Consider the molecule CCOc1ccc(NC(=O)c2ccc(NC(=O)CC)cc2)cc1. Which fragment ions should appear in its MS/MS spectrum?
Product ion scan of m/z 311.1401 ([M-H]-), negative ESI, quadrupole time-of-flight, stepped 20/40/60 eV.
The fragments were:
78.0358 3 C5H4N-
92.0513 5 C6H6N-
106.0299 3 C6H4NO-
107.0383 18 C6H5NO-
118.0300 16 C7H4NO-
134.0251 22 C7H4NO2-
147.0695 61 C9H9NO-
175.0641 8 C10H9NO2-
253.0628 15 C14H9N2O3-
282.1012 51 C16H14N2O3-
311.1404 100 C18H19N2O3-
